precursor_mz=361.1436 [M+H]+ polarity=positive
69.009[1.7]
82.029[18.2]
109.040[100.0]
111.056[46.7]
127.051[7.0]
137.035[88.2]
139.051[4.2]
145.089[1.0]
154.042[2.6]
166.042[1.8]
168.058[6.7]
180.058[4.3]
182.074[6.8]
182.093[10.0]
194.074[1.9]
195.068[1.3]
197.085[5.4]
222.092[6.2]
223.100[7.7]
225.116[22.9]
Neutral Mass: 360.1353
Candidate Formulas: C18H21ClN4O2 (+2.8 ppm), C18H20F4O3 (+4.1 ppm), C13H18F6N4O (-6.0 ppm), C11H26FN4O4PS (-9.2 ppm), C16H20ClF3N4 (+9.6 ppm); 92 CHNOPSFCl formulas within 10 ppm
Formula: C18H21ClN4O2
Fragments: 225.116 C12H18ClN2+; 223.100 C12H16ClN2+; 182.093 C8H12N3O2+; 182.074 C10H13ClN+; 137.035 C6H5N2O2+; 111.056 C5H7N2O+; 109.040 C5H5N2O+; 82.029 C4H4NO+
Smiles: c1ccc(Cl)c(C)c1N1CCCN(C(=O)Cn2cccnc2=O)CC1
Name: 1-{2-[4-(3-chloro-2-methylphenyl)-1,4-diazepan-1-yl]-2-oxoethyl}-1,2-dihydropyrimidin-2-one
Instrument: Bruker timsTOF Pro 2
Collision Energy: 40 eV
Ccs: 178.1
